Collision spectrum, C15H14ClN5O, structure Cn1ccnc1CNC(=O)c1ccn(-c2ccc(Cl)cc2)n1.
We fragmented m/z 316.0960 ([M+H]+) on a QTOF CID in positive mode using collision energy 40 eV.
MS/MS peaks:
205.017 33
142.053 5
95.061 100
83.061 2
Ion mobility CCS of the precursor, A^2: 179.1
